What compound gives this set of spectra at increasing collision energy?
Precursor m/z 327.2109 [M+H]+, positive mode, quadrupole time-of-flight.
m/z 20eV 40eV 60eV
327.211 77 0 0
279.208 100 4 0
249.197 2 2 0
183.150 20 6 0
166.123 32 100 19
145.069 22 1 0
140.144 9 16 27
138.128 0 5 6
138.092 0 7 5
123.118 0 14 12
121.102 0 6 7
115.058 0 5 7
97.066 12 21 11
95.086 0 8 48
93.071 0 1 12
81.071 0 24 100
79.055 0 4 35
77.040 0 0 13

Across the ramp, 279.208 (C16H27N2O2+) is the base peak at the low end and 81.071 (C6H9+) at the high end.
{"formula": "C17H30N2O2S", "smiles": "CSC1(CNC(=O)N2CCC3(CCCC3)CC2)CCOCC1", "name": "N-{[4-(methylsulfanyl)oxan-4-yl]methyl}-8-azaspiro[4.5]decane-8-carboxamide"}
